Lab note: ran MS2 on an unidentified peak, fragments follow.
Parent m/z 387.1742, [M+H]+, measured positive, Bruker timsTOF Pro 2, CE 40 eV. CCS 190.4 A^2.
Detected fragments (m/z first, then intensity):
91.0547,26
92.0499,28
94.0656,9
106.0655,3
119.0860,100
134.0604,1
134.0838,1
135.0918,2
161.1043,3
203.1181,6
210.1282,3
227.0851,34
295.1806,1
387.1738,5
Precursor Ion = C21H27N2O3S+
Formula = C21H26N2O3S
Smiles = CC(C)(CC(=O)N(Cc1cccnc1)C1CCS(=O)(=O)C1)c1ccccc1
